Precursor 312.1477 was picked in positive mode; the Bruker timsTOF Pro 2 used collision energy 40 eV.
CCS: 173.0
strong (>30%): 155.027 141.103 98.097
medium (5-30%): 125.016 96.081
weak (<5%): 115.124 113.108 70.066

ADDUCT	[M+H]+
NEUTRAL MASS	311.1401
PRECURSOR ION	C15H23ClN3O2+
FRAGMENTS	155.027 C8H8ClO+, 141.103 C7H13N2O+, 125.016 C7H6Cl+, 115.124 C6H15N2+, 98.097 C6H12N+, 96.081 C6H10N+
DIAGNOSTIC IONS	125.016 = chlorobenzyl; 70.066 = pyrrolinium (proline/pyrrolidine immonium)
FORMULA	C15H22ClN3O2
RDBE	6
GROUPS	methoxy; tertiary amine; urea; benzene ring; pyrrolidine; aryl chloride
SMILES	COc1cc(Cl)ccc1CNC(=O)NCC1CCCN1C
